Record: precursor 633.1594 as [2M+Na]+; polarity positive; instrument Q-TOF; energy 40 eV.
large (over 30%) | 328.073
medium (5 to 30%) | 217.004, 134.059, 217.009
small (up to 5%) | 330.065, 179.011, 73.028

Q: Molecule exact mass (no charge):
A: 305.0834
Q: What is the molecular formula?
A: C14H15N3O3S
Q: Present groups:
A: carboxylic acid, amide, thiophene, pyrazole
Q: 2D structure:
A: C(CN(C(=O)c1cc(-c2cccs2)[nH]n1)C1CC1)C(=O)O
Q: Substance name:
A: 3-{N-cyclopropyl-1-[5-(thiophen-2-yl)-1H-pyrazol-3-yl]formamido}propanoic acid
